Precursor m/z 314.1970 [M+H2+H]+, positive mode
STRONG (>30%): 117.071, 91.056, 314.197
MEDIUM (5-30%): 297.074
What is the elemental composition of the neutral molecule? C17H21N5O. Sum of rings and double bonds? 10. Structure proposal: NC(=O)c1ncn(C2CCCN(CC=Cc3ccccc3)C2)n1. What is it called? 1-[1-(3-phenylprop-2-en-1-yl)piperidin-3-yl]-1H-1,2,4-triazole-3-carboxamide. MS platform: Bruker timsTOF Pro 2. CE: 20/60 eV combined. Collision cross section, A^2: 169.2.
